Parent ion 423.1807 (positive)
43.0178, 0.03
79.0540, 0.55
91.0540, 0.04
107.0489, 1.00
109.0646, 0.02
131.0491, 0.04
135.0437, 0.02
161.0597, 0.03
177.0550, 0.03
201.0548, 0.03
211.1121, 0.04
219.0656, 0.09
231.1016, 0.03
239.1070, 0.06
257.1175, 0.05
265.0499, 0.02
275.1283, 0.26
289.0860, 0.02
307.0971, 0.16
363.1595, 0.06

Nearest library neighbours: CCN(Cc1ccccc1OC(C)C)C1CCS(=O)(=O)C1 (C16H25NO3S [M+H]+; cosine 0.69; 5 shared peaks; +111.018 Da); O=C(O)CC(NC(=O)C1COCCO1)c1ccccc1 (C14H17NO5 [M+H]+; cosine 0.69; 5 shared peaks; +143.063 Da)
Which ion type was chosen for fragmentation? [M+H]+
Possible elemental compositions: C17H28ClFN4O5 (+0.5 ppm), C25H26O6 (+1.1 ppm), C18H23F5N4O2 (-1.6 ppm), C12H27N10O3PS (+2.0 ppm); 90 CHNOPSFCl formulas within 5 ppm
Empirical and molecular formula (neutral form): C25H26O6
Composition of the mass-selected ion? C25H27O6+
Formula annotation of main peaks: 363.1595 C23H23O4+, 307.0971 C19H15O4+, 275.1283 C16H19O4+, 219.0656 C12H11O4+, 79.0540 C6H7+
Which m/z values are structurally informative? 91.0540 = benzyl/tropylium
Anyone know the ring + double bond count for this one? 13
What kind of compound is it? Benzopyrans / 1-benzopyrans
Please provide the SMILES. CC1Oc2c(c(O)c3c(c2C(CC(=O)O)c2ccccc2)OC(C)(C)C=C3)C(=O)C1C
Substance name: 3-[(7S,8S)-5-hydroxy-2,2,7,8-tetramethyl-6-oxo-7,8-dihydropyrano[3,2-g]chromen-10-yl]-3-phenylpropanoic acid
Exam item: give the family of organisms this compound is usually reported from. Calophyllaceae
Instrument: Orbitrap ID-X
Energy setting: NCE 60%
